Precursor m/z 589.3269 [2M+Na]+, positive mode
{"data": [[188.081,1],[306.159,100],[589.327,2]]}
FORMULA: C17H21N3O
GROUPS: amide; benzene ring; imidazole
SMILES: c12nc(C(=O)N(C)C(C)c3ccccc3C)cn1CCC2
INSTRUMENT: Bruker timsTOF Pro 2
COLLISION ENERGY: 20/40/60 eV combined
CCS: 254.8
